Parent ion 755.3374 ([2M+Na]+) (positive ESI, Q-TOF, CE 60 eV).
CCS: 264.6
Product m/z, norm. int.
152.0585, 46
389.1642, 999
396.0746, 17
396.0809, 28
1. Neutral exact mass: 366.1744
2. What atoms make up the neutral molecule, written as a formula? C22H23FN2O2
3. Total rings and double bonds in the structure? 12
